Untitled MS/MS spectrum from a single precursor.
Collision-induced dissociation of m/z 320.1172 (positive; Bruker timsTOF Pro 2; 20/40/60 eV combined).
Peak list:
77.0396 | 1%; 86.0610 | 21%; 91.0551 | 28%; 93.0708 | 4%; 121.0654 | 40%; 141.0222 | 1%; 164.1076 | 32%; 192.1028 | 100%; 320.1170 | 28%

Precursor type [M+H]+; M(neutral) = 320.1172 - 1.0073 = 319.1099 Da.
52 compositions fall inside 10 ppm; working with C16H18ClN3O2 (+3.7 ppm; RDBE 9).
Identify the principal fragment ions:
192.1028 C11H14NO2+, loss of C5H5ClN2
164.1076 C10H14NO+, loss of C6H5ClN2O
121.0654 C8H9O+, loss of C8H10ClN3O
91.0551 C7H7+, loss of C9H12ClN3O2; benzyl/tropylium
86.0610 C4H8NO+, loss of C12H11ClN2O
These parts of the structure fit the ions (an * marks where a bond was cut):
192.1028 *Cc1ccccc1OCC(=O)N(C)C
121.0654 *COc1ccccc1C*
91.0551 *Cc1ccccc1*
86.0610 *CC(=O)N(C)C
The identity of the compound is CN(C)C(=O)COc1ccccc1CNc1cc(Cl)ccn1, formula C16H18ClN3O2.
